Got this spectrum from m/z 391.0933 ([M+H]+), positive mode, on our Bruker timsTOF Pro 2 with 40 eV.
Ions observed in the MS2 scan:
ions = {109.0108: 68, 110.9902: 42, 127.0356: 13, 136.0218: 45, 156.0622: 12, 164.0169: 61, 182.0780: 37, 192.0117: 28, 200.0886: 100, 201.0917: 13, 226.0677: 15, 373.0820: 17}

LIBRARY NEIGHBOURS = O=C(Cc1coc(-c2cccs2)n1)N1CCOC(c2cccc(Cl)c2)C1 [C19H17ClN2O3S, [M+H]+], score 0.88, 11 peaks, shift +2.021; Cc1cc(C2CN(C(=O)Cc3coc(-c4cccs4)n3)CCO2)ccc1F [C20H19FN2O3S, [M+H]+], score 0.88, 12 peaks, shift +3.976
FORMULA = C19H16F2N2O3S
FRAGMENTS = 200.0886 C10H12F2NO+, 192.0117 C9H6NO2S+, 182.0780 C10H10F2N+, 164.0169 C8H6NOS+, 136.0218 C7H6NS+
GROUPS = amide; benzene ring; morpholine; thiophene; aryl fluoride
SMILES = O=C(Cc1coc(-c2cccs2)n1)N1CCOC(c2ccc(F)cc2F)C1
